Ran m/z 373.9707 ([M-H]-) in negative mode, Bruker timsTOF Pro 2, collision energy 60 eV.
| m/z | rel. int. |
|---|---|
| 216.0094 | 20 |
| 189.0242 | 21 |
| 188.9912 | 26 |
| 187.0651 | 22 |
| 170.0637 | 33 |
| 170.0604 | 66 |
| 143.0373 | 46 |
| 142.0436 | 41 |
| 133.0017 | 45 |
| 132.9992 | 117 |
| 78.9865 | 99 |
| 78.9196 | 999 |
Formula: C13H14BrNO5S
Fragments: 170.0604 C11H8NO-, 78.9865 CH3O2S-, 78.9196 Br-
Diagnostic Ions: 78.9196 = bromide
Rdbe: 7
Smiles: CS(=O)(=O)c1cc(C(=O)N2CCCC2C(=O)O)ccc1Br
